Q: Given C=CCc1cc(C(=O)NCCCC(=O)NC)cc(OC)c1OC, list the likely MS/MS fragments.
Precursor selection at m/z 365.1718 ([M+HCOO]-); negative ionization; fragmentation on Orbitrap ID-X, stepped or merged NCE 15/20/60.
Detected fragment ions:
41.9981: 0.06 CNO-
44.9977: 1.00
217.0738: 0.02 C12H11NO3-
319.1663: 0.68 C17H23N2O4-
